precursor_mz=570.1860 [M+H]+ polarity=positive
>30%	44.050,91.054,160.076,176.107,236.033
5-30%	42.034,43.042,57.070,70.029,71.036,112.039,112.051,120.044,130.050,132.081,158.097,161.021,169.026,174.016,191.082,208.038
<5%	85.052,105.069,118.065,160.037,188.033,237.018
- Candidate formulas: C26H27F4N3O7 (+0.4 ppm), C32H28FN3O4S (+0.5 ppm), C17H30F3N5O13 (-0.9 ppm), C26H31Cl2F6N3 (-2.1 ppm); 286 CHNOPSFCl formulas within 5 ppm
- What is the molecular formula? C26H27F4N3O7
- Formula, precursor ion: C26H28F4N3O7+
- Label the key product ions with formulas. 236.033 C9H6F4NO2+; 160.076 C10H10NO+; 44.050 C2H6N+
- How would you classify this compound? Peptidomimetics / Hybrid peptides
- Common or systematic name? Emricasan
- Structure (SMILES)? CC(NC(=O)C(=O)Nc1ccccc1C(C)(C)C)C(=O)NC(CC(=O)O)C(=O)COc1c(F)c(F)cc(F)c1F
- MS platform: Orbitrap ID-X
- Collision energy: NCE 60
